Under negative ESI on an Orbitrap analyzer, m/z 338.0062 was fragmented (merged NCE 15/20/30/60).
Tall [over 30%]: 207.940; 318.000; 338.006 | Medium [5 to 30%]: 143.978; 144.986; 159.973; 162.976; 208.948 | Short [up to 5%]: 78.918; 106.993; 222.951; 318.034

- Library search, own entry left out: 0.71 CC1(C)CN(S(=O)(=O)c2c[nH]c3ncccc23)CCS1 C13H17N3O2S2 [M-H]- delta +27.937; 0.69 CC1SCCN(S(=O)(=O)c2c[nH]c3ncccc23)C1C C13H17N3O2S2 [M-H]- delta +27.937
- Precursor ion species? [M-H]-
- Formula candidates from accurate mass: C15H5N3O7 (+2.1 ppm), C12H12ClF2NO4S (-2.6 ppm), C9H12ClFN5O2PS (+3.8 ppm), C16H3F6NO (+4.7 ppm); 58 CHNOPSFCl formulas within 5 ppm
- Formula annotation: C12H12ClF2NO4S
- Peak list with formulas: 318.000 C12H10ClFNO4S-
- Loss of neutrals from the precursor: FH (hydrogen fluoride) to 318.000
- In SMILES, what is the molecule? O=C(NS(=O)(=O)c1c(Cl)ccc(F)c1F)C1CCCCO1
